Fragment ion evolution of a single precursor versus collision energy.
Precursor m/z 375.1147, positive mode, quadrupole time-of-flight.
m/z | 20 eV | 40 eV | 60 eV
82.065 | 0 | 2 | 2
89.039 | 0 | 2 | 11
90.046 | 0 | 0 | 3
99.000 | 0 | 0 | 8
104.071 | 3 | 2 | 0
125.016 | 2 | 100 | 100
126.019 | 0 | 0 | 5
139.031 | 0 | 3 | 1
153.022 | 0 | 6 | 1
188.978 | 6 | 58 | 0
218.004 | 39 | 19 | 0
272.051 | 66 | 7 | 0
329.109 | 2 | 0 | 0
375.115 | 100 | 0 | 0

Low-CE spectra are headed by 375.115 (C16H24ClN2O4S+); high-CE spectra are headed by 125.016 (C7H6Cl+).
{"adduct": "[M+H]+", "fragments": "272.051 C12H15ClNO2S+, 218.004 C8H9ClNO2S+, 188.978 C7H6ClO2S+, 125.016 C7H6Cl+, 89.039 C7H5+", "formula": "C16H23ClN2O4S", "smiles": "CCN(CC(=O)O)C1CCN(S(=O)(=O)c2cccc(Cl)c2C)CC1"}
